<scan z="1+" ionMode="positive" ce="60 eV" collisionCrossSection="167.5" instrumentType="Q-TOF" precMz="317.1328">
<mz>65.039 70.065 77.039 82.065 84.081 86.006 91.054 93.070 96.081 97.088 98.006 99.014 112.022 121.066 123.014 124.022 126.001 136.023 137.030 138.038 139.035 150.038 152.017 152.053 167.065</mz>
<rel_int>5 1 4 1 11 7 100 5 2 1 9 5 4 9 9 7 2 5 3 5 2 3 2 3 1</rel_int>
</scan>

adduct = [M+H]+
neutral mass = 316.1245
precursor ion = C17H21N2O2S+
fragments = 123.014 C6H5NS+, 121.066 C8H9O+, 98.006 C4H4NS+, 91.054 C7H7+, 84.081 C5H10N+
diagnostic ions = 84.081 = tetrahydropyridinium (piperidine type)
formula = C17H20N2O2S
rdbe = 9
groups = amide; benzene ring; piperidine; thiazole
smiles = n1ccsc1C1CCCCN1C(=O)COc1ccccc1C
